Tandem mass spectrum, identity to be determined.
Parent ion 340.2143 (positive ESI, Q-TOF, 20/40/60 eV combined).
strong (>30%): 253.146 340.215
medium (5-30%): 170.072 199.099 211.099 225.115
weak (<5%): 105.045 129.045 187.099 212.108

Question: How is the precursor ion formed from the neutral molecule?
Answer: [M+H]+
Question: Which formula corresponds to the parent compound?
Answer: C19H25N5O
Question: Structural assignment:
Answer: C1COCCN1CC1CCCN1c1cc(C)nc(-c2ccncc2)n1
Question: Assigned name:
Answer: 4-({1-[6-methyl-2-(pyridin-4-yl)pyrimidin-4-yl]pyrrolidin-2-yl}methyl)morpholine
